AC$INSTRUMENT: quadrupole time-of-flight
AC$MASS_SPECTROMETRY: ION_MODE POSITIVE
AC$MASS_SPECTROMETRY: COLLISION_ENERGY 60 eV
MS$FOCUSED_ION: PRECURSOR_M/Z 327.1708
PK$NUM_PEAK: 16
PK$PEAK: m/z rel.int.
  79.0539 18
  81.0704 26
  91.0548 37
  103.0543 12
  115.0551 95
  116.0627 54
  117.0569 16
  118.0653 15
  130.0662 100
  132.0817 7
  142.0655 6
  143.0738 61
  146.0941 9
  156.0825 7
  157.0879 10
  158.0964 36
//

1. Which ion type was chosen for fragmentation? [M+H]+
2. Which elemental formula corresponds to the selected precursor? C19H23N2O3+
3. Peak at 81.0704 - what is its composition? C6H9+
4. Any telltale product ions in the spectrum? 91.0548 = benzyl/tropylium
5. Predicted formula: C19H22N2O3
6. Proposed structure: O=C(C1CC=CCC1)N1CCc2c(cccc2N2CCOC2=O)C1
